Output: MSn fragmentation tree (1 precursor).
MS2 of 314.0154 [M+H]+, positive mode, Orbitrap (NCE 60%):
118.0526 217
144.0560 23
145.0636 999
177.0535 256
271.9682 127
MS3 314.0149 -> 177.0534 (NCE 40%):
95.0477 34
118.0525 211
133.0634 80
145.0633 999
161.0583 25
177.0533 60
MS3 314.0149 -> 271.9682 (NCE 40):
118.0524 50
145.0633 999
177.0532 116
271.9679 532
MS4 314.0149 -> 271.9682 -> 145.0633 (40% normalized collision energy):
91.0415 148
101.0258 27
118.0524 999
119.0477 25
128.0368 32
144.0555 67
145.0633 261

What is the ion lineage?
C11H13IN3+ -(C3H6)-> C8H7IN3+ -(I)-> C8H7N3+
1. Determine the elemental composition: C11H12IN3
2. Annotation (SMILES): CC(C)Nc1ncnc2ccc(I)cc12
3. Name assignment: 6-iodo-N-(propan-2-yl)quinazolin-4-amine
